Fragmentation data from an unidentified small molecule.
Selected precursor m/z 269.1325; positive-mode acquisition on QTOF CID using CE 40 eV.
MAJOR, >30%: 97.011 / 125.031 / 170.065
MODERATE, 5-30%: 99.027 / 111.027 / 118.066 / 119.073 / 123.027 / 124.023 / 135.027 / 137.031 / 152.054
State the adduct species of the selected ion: [M+H]+. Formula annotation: C13H20N2O2S. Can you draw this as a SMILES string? CC(C)(C)NC(=O)N1CCOC(c2cccs2)C1.
